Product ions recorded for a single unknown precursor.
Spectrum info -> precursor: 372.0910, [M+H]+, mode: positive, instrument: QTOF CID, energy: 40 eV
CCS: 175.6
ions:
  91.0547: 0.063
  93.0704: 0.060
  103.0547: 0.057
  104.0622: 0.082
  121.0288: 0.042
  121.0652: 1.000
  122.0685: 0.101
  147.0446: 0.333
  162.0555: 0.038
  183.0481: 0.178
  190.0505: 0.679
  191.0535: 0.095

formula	C19H17NO5S
smiles	CC(NC(=O)c1cc(=O)c2ccccc2o1)c1ccc(S(C)(=O)=O)cc1
